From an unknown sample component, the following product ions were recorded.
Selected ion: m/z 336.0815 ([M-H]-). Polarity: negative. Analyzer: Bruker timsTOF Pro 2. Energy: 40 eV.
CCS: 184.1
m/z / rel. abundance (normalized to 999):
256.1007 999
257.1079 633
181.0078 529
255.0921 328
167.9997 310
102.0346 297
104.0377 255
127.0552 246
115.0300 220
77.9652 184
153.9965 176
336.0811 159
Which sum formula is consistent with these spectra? C18H15N3O2S
Chemical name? 3-cyano-4-{[(naphthalen-2-yl)methyl]amino}benzene-1-sulfonamide
SMILES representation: N#Cc1cc(S(N)(=O)=O)ccc1NCc1ccc2ccccc2c1
